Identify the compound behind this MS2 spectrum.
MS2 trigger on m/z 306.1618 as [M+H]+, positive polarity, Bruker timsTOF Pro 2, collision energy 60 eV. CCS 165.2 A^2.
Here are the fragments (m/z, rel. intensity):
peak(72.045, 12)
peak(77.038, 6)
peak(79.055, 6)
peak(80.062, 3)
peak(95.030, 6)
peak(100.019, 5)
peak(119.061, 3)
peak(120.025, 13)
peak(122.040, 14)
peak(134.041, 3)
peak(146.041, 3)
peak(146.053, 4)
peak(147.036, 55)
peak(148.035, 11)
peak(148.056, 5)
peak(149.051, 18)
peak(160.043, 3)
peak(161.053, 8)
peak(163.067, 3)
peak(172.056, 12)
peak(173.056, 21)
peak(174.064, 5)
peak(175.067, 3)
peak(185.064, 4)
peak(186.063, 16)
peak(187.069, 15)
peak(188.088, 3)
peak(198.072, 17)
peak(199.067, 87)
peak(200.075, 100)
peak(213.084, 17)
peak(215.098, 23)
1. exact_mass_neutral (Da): 305.1540
2. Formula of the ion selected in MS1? C16H21FN3O2+
3. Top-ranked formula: C16H20FN3O2
4. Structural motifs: amide, alcohol, aniline nitrogen, nitrile, benzene ring, piperidine, aryl fluoride
5. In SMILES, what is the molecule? CN(C)C(=O)CC1(O)CCCN(c2ccc(F)cc2C#N)C1
